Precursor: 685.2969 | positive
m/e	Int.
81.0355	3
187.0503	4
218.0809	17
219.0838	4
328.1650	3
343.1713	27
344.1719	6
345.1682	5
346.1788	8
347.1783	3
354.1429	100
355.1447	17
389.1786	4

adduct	[2M+Na]+
formula	C17H21N3O4
precursor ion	C34H42N6NaO8+
fragments	354.1429 C17H21N3NaO4+; 187.0503 C10H7N2O2+
smiles	COc1cccn2ncc(C(=O)N3CC(C)(C)OC4COCC43)c12
instrument	Bruker timsTOF Pro 2
collision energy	20/40/60 eV combined
ccs	257.9
